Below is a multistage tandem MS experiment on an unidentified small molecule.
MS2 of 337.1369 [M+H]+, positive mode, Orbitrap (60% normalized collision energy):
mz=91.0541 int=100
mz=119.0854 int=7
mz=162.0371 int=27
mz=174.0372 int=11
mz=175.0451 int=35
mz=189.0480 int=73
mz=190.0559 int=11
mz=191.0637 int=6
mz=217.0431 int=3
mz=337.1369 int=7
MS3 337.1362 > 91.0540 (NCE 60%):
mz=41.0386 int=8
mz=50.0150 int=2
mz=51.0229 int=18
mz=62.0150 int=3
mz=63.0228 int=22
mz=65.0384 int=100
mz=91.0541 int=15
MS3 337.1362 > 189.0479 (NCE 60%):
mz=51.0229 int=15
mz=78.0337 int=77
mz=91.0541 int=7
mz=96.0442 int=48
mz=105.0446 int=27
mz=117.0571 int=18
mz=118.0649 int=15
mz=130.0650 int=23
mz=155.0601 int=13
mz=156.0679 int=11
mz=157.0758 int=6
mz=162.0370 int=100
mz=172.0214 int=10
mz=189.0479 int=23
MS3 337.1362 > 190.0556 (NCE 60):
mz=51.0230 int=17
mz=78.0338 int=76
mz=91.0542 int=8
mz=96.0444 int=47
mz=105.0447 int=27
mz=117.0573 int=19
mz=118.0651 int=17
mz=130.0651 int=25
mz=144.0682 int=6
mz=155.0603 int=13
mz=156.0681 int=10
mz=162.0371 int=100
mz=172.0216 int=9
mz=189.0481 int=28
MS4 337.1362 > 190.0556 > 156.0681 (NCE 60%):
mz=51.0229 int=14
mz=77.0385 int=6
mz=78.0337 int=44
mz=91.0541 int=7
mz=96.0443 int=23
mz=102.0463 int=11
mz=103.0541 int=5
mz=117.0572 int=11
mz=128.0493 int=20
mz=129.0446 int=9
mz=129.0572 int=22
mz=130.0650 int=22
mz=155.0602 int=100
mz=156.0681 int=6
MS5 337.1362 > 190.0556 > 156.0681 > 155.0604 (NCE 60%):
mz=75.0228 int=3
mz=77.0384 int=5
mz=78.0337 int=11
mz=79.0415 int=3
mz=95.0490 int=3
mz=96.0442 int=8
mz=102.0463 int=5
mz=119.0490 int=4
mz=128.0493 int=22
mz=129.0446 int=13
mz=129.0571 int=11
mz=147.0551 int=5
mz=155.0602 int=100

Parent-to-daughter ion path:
C20H21N2OS+ -(C13H14N2OS)-> C7H7+
C20H21N2OS+ -(C10H12O)-> C10H9N2S+
C20H21N2OS+ -(C10H11O)-> C10H10N2S+ -(H2S)-> C10H8N2+ -(H)-> C10H7N2+
Molecular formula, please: C20H20N2OS. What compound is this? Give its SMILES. CCC(C(=O)NCc1ccnc(-c2cccs2)c1)c1ccccc1.
